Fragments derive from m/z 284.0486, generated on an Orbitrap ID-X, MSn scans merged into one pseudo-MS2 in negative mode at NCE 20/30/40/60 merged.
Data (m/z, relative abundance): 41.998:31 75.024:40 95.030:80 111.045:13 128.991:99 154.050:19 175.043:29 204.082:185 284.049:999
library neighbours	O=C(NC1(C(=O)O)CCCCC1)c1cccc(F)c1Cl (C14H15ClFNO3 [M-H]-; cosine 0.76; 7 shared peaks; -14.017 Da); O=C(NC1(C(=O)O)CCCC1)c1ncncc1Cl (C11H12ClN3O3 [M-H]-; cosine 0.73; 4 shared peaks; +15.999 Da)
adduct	[M-H]-
neutral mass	285.0568
formula	C13H13ClFNO3
precursor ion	C13H12ClFNO3-
rdbe	7
smiles	O=C(NC1(C(=O)O)CCCC1)c1cccc(F)c1Cl
